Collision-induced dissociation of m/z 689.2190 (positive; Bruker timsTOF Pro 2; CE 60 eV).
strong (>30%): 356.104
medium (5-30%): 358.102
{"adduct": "[2M+Na]+", "formula": "C16H19N3O3S", "fragments": "356.104 C16H19N3NaO3S+"}
